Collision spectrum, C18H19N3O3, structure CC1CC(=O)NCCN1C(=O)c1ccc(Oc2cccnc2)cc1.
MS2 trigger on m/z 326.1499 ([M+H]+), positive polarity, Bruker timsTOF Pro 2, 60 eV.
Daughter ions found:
(78.034,21), (79.041,4), (89.038,3), (115.055,100), (121.029,13), (140.050,4), (141.058,98), (142.066,79), (169.052,7), (170.060,28), (171.068,27), (198.056,70)
